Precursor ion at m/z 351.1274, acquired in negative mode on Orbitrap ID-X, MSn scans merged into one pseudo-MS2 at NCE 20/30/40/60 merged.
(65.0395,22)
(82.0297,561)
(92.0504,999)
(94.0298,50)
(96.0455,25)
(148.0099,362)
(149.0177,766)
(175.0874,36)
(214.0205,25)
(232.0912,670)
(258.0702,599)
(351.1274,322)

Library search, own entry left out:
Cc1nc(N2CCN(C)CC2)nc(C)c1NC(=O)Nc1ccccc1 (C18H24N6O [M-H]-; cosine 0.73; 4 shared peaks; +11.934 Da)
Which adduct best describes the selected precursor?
[M-H]-
neutral_monoisotopic_mass:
352.1358
So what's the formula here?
C19H20N4OS
Can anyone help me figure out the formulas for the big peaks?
258.0702 C13H12N3OS-; 232.0912 C12H14N3S-; 175.0874 C10H11N2O-; 149.0177 C7H5N2S-; 148.0099 C7H4N2S-; 94.0298 C5H4NO-; 92.0504 C6H6N-; 82.0297 C4H4NO-
Neutral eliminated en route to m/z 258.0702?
C6H7N
Note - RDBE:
12
Compound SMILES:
O=C(CN1CCN(c2nc3ccccc3s2)CC1)Nc1ccccc1
